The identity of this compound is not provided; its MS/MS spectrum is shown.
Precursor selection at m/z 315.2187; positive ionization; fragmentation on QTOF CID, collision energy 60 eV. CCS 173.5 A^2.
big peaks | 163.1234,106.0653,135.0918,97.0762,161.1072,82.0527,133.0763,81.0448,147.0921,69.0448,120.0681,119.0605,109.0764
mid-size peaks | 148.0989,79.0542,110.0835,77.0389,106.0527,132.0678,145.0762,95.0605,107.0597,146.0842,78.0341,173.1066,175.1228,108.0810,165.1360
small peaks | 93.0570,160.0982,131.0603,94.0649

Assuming [M+H]+, subtracting the adduct gives 315.2187 - 1.0073 = 314.2114 Da for the neutral.
13 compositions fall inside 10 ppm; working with C18H26N4O (+2.4 ppm; RDBE 8).
With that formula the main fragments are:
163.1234 C10H15N2+, loss of C8H12N2O
161.1072 C10H13N2+, loss of C8H14N2O
135.0918 C8H11N2+, loss of C10H16N2O
133.0763 C8H9N2+, loss of C10H18N2O
106.0653 C7H8N+, loss of C11H19N3O
97.0762 C5H9N2+, loss of C13H18N2O
82.0527 C4H6N2+, loss of C14H21N2O
Candidate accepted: CCn1ccnc1C(NCc1cccnc1C)C1CCOCC1, C18H26N4O.
